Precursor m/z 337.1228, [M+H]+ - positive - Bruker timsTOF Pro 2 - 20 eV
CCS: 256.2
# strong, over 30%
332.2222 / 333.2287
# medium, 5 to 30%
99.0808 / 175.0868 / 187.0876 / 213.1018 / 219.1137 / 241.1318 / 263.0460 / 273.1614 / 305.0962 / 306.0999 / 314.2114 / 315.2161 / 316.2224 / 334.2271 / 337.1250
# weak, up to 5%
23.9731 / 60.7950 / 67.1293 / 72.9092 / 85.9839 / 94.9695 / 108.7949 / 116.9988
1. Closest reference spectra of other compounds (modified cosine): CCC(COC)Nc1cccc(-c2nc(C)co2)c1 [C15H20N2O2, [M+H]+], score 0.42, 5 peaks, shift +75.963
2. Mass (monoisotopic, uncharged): 336.1144
3. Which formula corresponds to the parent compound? C16H20N2O4S
4. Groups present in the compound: methoxy, aniline nitrogen, sulfonamide, benzene ring
5. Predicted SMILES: COC(CS(=O)(=O)Nc1cccc(-c2ncco2)c1C)C1CC1
6. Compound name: 2-cyclopropyl-2-methoxy-N-[2-methyl-3-(1,3-oxazol-2-yl)phenyl]ethane-1-sulfonamide
